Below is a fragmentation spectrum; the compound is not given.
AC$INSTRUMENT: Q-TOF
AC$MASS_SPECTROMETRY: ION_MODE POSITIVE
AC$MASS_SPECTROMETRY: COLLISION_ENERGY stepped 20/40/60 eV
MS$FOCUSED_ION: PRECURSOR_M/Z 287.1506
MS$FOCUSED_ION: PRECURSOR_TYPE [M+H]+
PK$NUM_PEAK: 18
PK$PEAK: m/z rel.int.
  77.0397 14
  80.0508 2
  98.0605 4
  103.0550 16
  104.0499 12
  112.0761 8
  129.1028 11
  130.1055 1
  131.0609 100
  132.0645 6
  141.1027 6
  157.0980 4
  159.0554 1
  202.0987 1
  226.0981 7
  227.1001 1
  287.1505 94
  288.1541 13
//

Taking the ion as [M+H]+, the neutral mass is 287.1506 - 1.0073 = 286.1433 Da.
There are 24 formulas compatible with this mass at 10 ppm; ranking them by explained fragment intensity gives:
C8H15FN10O +6.6 ppm, 88%
C15H18N4O2 +1.2 ppm, 85%
C8H18N10S -1.2 ppm, 64%
C13H17F3N4 +9.8 ppm, 62%
C12H19FN4O3 -2.8 ppm, 40%
Rather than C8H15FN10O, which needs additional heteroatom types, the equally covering C15H18N4O2 is selected (+1.2 ppm, RDBE 9).
Fragment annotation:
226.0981 C13H12N3O+, loss of C2H7NO
141.1027 C7H13N2O+, loss of C8H6N2O
131.0609 C8H7N2+, loss of C7H12N2O2
129.1028 C6H13N2O+, loss of C9H6N2O
112.0761 C6H10NO+, loss of C9H9N3O
104.0499 C7H6N+, loss of C8H13N3O2
77.0397 C6H5+, loss of C9H14N4O2; phenyl
Everything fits O=C(Cn1ncc2ccccc21)N1CCOC2CNCC21, a C15H18N4O2 molecule.
